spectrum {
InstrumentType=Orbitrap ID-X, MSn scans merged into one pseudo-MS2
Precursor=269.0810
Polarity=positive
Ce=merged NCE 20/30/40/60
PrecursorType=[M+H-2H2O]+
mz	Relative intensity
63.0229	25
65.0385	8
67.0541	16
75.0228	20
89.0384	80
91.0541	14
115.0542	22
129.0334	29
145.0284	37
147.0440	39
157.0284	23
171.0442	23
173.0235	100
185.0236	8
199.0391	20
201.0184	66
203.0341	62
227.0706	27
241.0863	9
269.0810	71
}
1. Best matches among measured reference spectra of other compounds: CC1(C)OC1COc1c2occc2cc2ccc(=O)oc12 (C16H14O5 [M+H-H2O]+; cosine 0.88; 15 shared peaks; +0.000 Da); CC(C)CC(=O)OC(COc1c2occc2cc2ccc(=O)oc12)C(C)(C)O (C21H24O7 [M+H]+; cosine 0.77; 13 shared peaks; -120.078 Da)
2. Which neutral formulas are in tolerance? C12H12F4N4O (+0.4 ppm), C16H16O6 (+0.5 ppm), C13H17FO7 (-3.2 ppm); 30 CHNOPSFCl formulas within 5 ppm
3. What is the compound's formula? C16H16O6
4. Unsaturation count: 9
5. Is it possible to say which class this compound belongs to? Coumarins and derivatives / Furanocoumarins
6. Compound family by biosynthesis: Shikimates and Phenylpropanoids; Coumarins; Furocoumarins
7. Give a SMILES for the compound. CC(C)(O)C(O)COc1c2occc2cc2ccc(=O)oc12
8. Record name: Heraclenol
